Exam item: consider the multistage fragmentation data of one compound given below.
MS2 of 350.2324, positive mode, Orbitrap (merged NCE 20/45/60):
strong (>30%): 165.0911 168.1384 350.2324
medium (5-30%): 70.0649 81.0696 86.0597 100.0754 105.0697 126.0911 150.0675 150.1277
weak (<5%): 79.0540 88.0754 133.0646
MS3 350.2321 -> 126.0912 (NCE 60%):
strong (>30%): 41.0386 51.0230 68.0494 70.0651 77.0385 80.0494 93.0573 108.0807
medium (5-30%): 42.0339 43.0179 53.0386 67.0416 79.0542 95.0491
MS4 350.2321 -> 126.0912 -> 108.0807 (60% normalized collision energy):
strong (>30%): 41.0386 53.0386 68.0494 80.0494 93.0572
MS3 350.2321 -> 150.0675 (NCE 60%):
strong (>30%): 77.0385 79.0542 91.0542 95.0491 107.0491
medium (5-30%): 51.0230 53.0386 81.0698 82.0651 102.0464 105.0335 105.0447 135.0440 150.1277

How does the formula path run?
C20H32NO4+ -(C13H20O3)-> C7H12NO+ -(H2O)-> C7H10N+
C20H32NO4+ -(C11H22NO2)-> C9H10O2+
- Anyone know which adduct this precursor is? [M+H]+
- So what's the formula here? C20H31NO4
- Name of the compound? Vernakalant
- Which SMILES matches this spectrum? COc1ccc(CCOC2CCCCC2N2CCC(O)C2)cc1OC
